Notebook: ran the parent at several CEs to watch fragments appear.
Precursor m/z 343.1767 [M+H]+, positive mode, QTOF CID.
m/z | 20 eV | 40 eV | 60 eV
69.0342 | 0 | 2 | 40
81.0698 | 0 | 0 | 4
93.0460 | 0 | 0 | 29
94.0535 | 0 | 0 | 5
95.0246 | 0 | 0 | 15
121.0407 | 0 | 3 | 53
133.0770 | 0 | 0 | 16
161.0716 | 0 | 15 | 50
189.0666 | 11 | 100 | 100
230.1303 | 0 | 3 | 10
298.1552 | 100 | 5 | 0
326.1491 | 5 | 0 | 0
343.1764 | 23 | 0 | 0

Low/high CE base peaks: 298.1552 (C17H20N3O2+) / 189.0666 (C10H9N2O2+).
Fragments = 298.1552 C17H20N3O2+; 189.0666 C10H9N2O2+; 161.0716 C9H9N2O+; 133.0770 C8H9N2+; 121.0407 C6H5N2O+; 95.0246 C4H3N2O+; 93.0460 C5H5N2+; 69.0342 C4H5O+
Formula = C18H22N4O3
Smiles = NC(=O)C1C2CCCC2CN1C(=O)c1ccnc(NC(=O)C2CC2)c1
